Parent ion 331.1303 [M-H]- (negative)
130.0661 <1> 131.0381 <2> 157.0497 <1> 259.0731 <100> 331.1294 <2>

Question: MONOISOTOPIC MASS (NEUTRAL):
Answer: 332.1372
Question: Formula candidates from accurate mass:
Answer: C17H20N2O5 (+1.1 ppm), C14H21FN2O6 (-2.4 ppm), C13H27F2O3PS (-3.3 ppm), C15H25O6P (-3.9 ppm), C12H24Cl2F2N4 (+8.9 ppm); 62 CHNOPSFCl formulas within 10 ppm
Question: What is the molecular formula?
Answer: C17H20N2O5
Question: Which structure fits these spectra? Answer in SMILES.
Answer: COC(=O)c1ccc2c(c1)CCC(NC(=O)OCC1CC1)C(=O)N2
Question: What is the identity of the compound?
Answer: methyl 3-{[(cyclopropylmethoxy)carbonyl]amino}-2-oxo-2,3,4,5-tetrahydro-1H-1-benzazepine-7-carboxylate
Question: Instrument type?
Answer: Bruker timsTOF Pro 2
Question: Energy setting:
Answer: 20/40/60 eV combined
Question: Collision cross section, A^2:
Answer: 187.4
